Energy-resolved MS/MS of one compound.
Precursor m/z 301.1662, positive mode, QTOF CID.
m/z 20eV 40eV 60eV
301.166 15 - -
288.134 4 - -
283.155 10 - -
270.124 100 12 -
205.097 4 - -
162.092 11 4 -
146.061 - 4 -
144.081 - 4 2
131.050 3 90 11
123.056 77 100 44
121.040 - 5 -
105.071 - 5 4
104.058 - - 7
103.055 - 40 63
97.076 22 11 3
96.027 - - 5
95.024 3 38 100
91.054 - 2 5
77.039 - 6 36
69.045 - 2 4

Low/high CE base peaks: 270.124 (C15H16N3O2+) / 95.024 (C4H3N2O+).
- Precursor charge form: [M+H]+
- Which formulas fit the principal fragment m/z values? 283.155 C16H19N4O+, 270.124 C15H16N3O2+, 162.092 C10H12NO+, 131.050 C9H7O+, 123.056 C6H7N2O+, 103.055 C8H7+, 97.076 C5H9N2+, 95.024 C4H3N2O+
- State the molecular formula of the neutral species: C16H20N4O2
- Can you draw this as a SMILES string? CCn1cc(C(=O)NCCc2cccc(C(=O)NC)c2)cn1
